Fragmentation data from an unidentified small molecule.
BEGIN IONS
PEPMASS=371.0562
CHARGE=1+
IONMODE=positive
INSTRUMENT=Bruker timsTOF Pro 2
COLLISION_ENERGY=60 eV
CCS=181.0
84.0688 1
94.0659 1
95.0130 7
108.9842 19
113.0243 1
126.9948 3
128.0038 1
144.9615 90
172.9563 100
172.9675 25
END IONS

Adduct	[M+H]+
Neutral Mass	370.0487
Precursor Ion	C16H17Cl2N2O4+
Formula	C16H16Cl2N2O4
Rdbe	9
Groups	carboxylic acid, amide, benzene ring, piperazine, aryl chloride
Name	1-[4-(2,3-dichlorobenzoyl)piperazine-1-carbonyl]cyclopropane-1-carboxylic acid
Smiles	O=C(c1cccc(Cl)c1Cl)N1CCN(C(=O)C2(C(=O)O)CC2)CC1
